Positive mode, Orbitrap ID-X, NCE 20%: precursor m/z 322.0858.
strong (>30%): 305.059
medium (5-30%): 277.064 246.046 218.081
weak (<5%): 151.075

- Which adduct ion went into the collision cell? [M+H]+
- Neutral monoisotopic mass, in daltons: 321.0783
- formula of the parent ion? C14H16N3O4S+
- Interpreted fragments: 305.059 C14H13N2O4S+; 277.064 C13H13N2O3S+; 246.046 C12H10N2O2S+
- Assignment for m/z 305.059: C14H13N2O4S+
- Neutral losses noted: H3N (ammonia) to 305.059; CH3NO (formamide (or NH3 + CO)) to 277.064
- Formula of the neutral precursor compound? C14H15N3O4S
- RDB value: 9
- Assigned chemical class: Organoheterocyclic compounds > Diazines > Pyrimidines and pyrimidine derivatives
- List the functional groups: amide; methoxy; benzene ring; pyrimidine
- Propose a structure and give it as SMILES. COc1ccc(OC)c(-c2cc(=O)[nH]c(=S)n2CC(N)=O)c1
